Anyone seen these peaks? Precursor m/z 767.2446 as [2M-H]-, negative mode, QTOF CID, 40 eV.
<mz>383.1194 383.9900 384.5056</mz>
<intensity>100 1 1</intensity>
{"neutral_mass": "384.1256", "formula": "C19H20N4O3S"}
